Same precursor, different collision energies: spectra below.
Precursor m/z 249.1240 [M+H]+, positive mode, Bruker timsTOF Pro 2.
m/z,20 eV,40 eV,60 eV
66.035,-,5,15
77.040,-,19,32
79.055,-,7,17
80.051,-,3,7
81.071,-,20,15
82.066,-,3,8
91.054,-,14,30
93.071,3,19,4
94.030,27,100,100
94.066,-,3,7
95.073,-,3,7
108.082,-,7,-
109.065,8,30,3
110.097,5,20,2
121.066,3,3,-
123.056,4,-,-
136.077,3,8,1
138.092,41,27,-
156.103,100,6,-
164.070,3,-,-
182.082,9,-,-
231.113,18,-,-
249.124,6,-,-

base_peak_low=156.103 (C8H14NO2+); base_peak_high=94.030 (C5H4NO+)
Question: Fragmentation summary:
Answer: 231.113 C13H15N2O2+, 156.103 C8H14NO2+, 138.092 C8H12NO+, 110.097 C7H12N+, 109.065 C7H9O+, 94.030 C5H4NO+, 93.071 C7H9+, 91.054 C7H7+
Question: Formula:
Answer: C13H16N2O3
Question: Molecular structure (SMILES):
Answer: O=C(O)C1CC12CCN(C(=O)c1ccc[nH]1)CC2
